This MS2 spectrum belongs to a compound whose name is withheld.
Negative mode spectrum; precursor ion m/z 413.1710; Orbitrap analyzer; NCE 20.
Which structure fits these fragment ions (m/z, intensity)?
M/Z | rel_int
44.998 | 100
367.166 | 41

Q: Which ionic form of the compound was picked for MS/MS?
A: [M+HCOO]-
Q: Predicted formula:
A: C21H24N2O4
Q: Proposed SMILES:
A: COc1ccc(-c2ccccc2C)c(C(=O)N2CC(O)C(CC(N)=O)C2)c1
